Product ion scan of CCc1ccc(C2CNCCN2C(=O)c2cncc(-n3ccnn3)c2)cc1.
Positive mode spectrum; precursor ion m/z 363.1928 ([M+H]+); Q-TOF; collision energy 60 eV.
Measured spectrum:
76.019 209 C5H2N+
90.034 400 C6H4N+
117.045 999 C7H5N2+
119.073 93 C8H9N+
121.053 131
145.040 233 C8H5N2O+
147.055 88 C8H7N2O+
148.063 425
